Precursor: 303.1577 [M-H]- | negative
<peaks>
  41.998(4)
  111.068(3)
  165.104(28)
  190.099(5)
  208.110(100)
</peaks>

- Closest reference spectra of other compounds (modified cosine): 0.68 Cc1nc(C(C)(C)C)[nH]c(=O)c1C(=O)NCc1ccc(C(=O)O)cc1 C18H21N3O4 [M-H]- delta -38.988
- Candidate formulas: C16H23F3O2 (-0.1 ppm), C14H20N6O2 (+0.7 ppm), C12H25N4O3P (-4.8 ppm), C9H20F4N6O (+4.9 ppm); 12 CHNOPSFCl formulas within 5 ppm
- Proposed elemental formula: C14H20N6O2
- Determine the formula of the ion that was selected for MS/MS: C14H19N6O2-
- Structural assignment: Cc1nc(C(C)(C)C)[nH]c(=O)c1C(=O)NC(C)c1ncn[nH]1
- Instrument: Orbitrap ID-X
- Which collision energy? NCE 45%
